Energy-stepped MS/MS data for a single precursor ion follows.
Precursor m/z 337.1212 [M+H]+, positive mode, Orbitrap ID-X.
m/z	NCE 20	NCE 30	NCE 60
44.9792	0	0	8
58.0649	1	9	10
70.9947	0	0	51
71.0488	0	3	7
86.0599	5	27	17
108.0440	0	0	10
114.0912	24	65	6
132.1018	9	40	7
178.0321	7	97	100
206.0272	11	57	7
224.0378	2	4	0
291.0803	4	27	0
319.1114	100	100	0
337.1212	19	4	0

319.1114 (C16H19N2O3S+) rules the low-energy spectrum, and 178.0321 (C9H8NOS+) rules the high-energy one.
Main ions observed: 319.1114 C16H19N2O3S+; 291.0803 C14H15N2O3S+; 206.0272 C10H8NO2S+; 178.0321 C9H8NOS+; 132.1018 C6H14NO2+; 114.0912 C6H12NO+; 108.0440 C6H6NO+; 86.0599 C4H8NO+. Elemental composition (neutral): C16H20N2O4S. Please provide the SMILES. Cc1ccc(-c2nc(CC(=O)N3CCOCC3CCO)cs2)o1.
